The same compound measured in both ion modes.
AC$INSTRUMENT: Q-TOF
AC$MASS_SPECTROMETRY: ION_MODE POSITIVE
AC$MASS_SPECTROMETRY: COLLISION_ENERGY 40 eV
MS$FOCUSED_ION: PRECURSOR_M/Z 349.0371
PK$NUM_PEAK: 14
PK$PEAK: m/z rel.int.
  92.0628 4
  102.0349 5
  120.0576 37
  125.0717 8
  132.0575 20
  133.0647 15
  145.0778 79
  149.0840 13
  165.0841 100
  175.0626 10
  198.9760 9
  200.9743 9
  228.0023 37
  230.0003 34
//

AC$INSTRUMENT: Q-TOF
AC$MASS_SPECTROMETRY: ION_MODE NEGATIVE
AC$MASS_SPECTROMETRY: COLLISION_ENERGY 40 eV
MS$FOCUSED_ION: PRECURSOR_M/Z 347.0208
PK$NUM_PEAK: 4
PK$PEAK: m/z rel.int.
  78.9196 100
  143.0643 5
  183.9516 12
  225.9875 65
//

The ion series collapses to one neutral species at 348.0298 from 349.0371 as [M+H]+; 348.0281 from 347.0208 as [M-H]-.
{"formula": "C13H15BrF2N2O2", "fragments": "from the [M+H]+ precursor, 228.0023 C9H11BrNO+; 165.0841 C6H11F2N2O+; 149.0840 C9H11NO+; 145.0778 C6H10FN2O+; 133.0647 C9H9O+", "smiles": "CC(F)(F)CNC(=O)N1CCOc2cc(Br)ccc2C1"}
